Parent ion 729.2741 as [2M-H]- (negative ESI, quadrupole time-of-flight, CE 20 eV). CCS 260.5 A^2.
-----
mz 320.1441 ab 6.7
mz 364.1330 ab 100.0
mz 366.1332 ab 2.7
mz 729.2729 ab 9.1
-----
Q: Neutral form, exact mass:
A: 365.1409
Q: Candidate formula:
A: C17H23N3O4S
Q: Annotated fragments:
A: 320.1441 C16H22N3O2S-
Q: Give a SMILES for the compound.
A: C1(N2CC(C(=O)NCc3nc(C(=O)O)cs3)CC2=O)CCCCCC1
